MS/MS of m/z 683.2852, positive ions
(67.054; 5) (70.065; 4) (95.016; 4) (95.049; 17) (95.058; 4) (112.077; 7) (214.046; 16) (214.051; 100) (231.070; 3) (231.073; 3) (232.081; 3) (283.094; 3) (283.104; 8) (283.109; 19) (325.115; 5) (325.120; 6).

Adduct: [2M+H]+
Neutral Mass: 341.1376
Formula: C18H19N3O4
Smiles: NC(=O)CC(NC(=O)c1cccc(NC(=O)c2ccco2)c1)C1CC1
Instrument: Bruker timsTOF Pro 2
Collision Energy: 60 eV
Ccs: 244.6
